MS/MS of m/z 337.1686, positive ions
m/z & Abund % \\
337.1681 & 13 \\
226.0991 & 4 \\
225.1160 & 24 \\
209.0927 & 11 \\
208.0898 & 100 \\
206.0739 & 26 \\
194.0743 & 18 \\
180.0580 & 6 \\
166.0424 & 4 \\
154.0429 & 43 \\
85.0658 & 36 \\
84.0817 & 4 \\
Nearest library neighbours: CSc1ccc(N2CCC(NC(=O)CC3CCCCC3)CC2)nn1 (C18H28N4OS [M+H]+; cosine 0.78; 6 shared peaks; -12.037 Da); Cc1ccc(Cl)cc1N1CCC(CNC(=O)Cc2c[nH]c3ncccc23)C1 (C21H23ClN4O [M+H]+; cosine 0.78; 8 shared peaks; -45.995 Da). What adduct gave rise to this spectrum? [M+H]+. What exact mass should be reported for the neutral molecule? 336.1605. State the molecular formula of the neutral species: C18H25ClN2O2. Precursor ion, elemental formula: C18H26ClN2O2+. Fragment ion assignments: 225.1160 C12H18ClN2+, 208.0898 C12H15ClN+, 206.0739 C12H13ClN+, 194.0743 C11H13ClN+, 180.0580 C10H11ClN+, 154.0429 C8H9ClN+, 85.0658 C5H9O+, 84.0817 C5H10N+. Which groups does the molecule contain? amide, aniline nitrogen, benzene ring, pyrrolidine, aryl chloride. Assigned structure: Cc1ccc(Cl)cc1N1CCC(CNC(=O)C2CCOCC2)C1. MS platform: Bruker timsTOF Pro 2. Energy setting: 40 eV. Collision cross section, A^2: 183.2.
